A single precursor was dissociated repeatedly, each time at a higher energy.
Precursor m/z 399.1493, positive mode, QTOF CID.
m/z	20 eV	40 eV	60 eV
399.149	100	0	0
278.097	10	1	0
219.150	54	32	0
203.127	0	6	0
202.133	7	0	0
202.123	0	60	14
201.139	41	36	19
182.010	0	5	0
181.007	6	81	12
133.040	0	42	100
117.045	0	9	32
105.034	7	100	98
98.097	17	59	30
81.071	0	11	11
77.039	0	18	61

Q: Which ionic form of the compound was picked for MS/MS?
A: [M+H]+
Q: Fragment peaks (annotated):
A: 219.150 C13H19N2O+, 202.123 C13H16NO+, 201.139 C13H17N2+, 181.007 C7H5N2O2S+, 117.045 C7H5N2+, 105.034 C7H5O+, 98.097 C6H12N+, 81.071 C6H9+
Q: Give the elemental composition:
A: C20H22N4O3S
Q: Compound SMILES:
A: O=C(NCC1CCCCN1S(=O)(=O)c1c[nH]c2ncccc12)c1ccccc1
